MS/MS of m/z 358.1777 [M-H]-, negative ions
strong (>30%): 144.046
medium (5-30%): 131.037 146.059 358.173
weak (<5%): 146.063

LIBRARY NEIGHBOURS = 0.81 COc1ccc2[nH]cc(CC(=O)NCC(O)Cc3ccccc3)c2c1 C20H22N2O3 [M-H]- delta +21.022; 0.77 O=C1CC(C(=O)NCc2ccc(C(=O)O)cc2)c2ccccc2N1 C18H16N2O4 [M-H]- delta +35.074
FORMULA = C19H25N3O4
FRAGMENTS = 146.063 C9H8NO-, 144.046 C9H6NO-
SMILES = CCOC(=O)N1CCC(NC(=O)Cn2ccc3cc(OC)ccc32)CC1
INSTRUMENT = Bruker timsTOF Pro 2
COLLISION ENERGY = 40 eV
CCS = 197.2
